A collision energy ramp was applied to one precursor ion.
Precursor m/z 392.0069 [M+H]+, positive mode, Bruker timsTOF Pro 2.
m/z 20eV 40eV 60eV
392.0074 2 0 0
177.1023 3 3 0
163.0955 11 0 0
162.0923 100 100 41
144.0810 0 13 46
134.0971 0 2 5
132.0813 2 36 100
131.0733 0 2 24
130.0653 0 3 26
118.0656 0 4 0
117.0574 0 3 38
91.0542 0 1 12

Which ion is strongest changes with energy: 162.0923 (C10H12NO+) at the low end, 132.0813 (C9H10N+) at the high end.
1. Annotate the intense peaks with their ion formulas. 162.0923 C10H12NO+; 144.0810 C10H10N+; 132.0813 C9H10N+; 131.0733 C9H9N+; 130.0653 C9H8N+; 117.0574 C8H7N+; 91.0542 C7H7+
2. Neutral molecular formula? C16H14BrN3O2S
3. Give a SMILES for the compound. OCC1CN(Cc2nc(-c3cc(Br)cs3)no2)c2ccccc21
